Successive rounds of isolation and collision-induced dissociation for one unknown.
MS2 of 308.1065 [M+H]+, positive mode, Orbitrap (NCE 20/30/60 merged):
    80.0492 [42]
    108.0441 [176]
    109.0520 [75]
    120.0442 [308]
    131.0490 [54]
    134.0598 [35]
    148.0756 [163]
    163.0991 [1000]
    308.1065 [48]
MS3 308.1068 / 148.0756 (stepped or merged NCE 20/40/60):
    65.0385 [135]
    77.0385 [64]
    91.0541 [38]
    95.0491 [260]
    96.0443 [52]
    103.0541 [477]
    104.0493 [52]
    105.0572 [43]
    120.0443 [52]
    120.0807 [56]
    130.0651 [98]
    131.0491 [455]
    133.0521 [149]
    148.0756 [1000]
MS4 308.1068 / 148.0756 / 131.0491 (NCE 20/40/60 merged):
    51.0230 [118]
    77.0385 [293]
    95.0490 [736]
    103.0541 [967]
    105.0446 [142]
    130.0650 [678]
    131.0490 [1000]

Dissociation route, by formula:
C14H18N3O3S+, minus C5H8N2O2S gives C9H10NO+, minus H3N gives C9H7O+
{"formula": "C14H17N3O3S", "smiles": "CCC1CN(S(=O)(=O)c2cn(C)cn2)c2ccccc2O1", "name": "2-ethyl-4-[(1-methyl-1H-imidazol-4-yl)sulfonyl]-3,4-dihydro-2H-1,4-benzoxazine"}
